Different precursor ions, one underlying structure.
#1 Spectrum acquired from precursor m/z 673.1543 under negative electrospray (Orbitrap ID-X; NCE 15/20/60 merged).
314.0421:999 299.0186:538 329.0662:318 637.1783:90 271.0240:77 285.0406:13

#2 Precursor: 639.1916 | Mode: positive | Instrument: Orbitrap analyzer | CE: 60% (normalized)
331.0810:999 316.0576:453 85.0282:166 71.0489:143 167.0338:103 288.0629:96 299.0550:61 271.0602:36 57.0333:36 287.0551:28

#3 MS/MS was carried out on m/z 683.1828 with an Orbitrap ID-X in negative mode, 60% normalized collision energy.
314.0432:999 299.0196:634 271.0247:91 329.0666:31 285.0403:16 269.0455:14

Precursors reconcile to 638.1849 from 673.1543 as [M+Cl]-, 638.1843 from 639.1916 as [M+H]+, 638.1846 from 683.1828 as [M+HCOO]-.
1. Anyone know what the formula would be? C29H34O16
2. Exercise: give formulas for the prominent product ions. from the [M+H]+ precursor, 331.0810 C17H15O7+, 316.0576 C16H12O7+, 167.0338 C8H7O4+, 85.0282 C4H5O2+, 71.0489 C4H7O+
3. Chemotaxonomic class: Flavonoids
4. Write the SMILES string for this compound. c1(OC)cc(O)c2c(=O)c(OC3OC(COC4OC(C)C(O)C(O)C4O)C(O)C(O)C3O)c(-c3ccc(OC)c(O)c3)oc2c1
5. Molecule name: Ombuoside
6. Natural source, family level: Cucurbitaceae
